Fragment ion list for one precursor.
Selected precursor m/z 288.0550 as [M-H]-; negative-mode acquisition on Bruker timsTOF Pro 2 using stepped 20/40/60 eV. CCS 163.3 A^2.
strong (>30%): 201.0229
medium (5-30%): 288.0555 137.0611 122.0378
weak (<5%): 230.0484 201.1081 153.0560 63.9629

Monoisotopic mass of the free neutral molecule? 289.0620. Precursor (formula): C11H14NO6S-. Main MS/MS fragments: 201.0229 C8H9O4S-; 137.0611 C8H9O2-; 122.0378 C7H6O2-. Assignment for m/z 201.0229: C8H9O4S-. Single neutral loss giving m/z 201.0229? C3H5NO2. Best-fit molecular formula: C11H15NO6S. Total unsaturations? 5. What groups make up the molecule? carboxylic acid, methoxy, sulfonamide, benzene ring. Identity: 2-(N-methyl-3,5-dimethoxybenzenesulfonamido)acetic acid. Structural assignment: COc1cc(OC)cc(S(=O)(=O)N(C)CC(=O)O)c1.
